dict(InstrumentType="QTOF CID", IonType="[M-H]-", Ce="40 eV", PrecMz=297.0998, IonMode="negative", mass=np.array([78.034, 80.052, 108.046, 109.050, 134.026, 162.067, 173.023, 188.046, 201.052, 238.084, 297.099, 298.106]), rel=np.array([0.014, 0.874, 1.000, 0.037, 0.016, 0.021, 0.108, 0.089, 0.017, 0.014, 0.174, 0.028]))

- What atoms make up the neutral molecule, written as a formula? C15H14N4O3
- Top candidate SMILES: c1c(-c2ccco2)nn(C)c1NC(=O)c1ccn(C)c(=O)c1
